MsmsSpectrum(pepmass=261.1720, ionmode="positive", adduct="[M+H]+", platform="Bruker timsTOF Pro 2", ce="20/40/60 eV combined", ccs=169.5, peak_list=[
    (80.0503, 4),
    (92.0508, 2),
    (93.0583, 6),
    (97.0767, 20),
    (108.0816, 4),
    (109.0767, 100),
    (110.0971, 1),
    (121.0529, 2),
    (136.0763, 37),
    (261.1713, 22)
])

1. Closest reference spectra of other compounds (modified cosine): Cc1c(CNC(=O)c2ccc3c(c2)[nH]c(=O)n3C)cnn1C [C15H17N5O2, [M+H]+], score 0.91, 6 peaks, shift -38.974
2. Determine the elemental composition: C14H20N4O
3. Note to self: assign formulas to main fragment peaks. 136.0763 C8H10NO+; 109.0767 C6H9N2+; 108.0816 C7H10N+; 97.0767 C5H9N2+; 93.0583 C6H7N+; 80.0503 C5H6N+
4. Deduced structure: Cc1c(CNC(=O)c2cc[nH]c2C(C)C)cnn1C
